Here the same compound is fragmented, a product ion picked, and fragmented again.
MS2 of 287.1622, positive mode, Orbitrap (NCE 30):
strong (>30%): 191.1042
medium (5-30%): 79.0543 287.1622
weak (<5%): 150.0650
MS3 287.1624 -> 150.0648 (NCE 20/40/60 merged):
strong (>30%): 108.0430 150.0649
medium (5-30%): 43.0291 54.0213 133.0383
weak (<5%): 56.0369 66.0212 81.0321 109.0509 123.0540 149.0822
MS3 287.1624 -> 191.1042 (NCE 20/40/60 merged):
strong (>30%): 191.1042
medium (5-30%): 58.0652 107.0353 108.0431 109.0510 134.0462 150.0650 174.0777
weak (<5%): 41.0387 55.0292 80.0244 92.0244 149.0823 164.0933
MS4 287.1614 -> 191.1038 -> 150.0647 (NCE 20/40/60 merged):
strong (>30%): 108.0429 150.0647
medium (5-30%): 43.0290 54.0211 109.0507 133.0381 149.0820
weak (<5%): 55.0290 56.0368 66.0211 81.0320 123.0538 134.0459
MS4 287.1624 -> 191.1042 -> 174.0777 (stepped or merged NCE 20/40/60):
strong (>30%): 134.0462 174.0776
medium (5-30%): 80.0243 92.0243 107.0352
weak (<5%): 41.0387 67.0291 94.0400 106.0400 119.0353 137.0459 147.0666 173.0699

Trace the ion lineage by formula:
C14H19N6O+ -(C9H13O)-> C5H6N6+
C14H19N6O+ -(C6H8O)-> C8H11N6+ -(C3H5)-> C5H6N6+
C14H19N6O+ -(C6H8O)-> C8H11N6+ -(H3N)-> C8H8N5+
ADDUCT: [M+H]+
FORMULA: C14H18N6O
CLASS: Nucleoside and nucleotide analogues / Cyclopentyl nucleosides
SMILES: Nc1nc(NC2CC2)c2ncn(C3C=CC(CO)C3)c2n1
NAME: abacavir
